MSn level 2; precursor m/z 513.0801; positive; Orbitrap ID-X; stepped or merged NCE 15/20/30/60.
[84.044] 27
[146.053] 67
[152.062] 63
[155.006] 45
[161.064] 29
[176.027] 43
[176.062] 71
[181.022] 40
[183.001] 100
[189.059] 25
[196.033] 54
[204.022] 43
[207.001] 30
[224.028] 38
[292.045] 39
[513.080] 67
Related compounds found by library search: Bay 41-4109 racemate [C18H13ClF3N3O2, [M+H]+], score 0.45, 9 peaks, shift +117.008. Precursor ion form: [M+H]+. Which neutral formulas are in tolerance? C23H16F4O9 (-0.4 ppm), C24H16Cl2F2N6O (-0.5 ppm), C27H11F3N4O4 (-0.8 ppm), C24H20F4O4S2 (-2.1 ppm); 331 CHNOPSFCl formulas within 5 ppm. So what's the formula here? C24H16Cl2F2N6O. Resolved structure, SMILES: CC1=C(C(=O)Nc2cc3cn[nH]c3cc2F)C(c2ccc(Cl)cc2F)N=C(c2ccnc(Cl)c2)N1.
